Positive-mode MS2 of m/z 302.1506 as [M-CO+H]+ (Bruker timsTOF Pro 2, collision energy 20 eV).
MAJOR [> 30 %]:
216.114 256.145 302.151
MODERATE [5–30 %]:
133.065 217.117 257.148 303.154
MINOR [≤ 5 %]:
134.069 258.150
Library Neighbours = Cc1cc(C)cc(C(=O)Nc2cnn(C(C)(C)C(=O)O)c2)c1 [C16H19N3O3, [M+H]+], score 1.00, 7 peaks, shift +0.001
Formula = C17H19N3O4
Smiles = c12ccccc1C(C(=O)O)N(C(=O)c1cnn(C(C)C)c1)CCO2
Name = 4-[1-(propan-2-yl)-1H-pyrazole-4-carbonyl]-2,3,4,5-tetrahydro-1,4-benzoxazepine-5-carboxylic acid
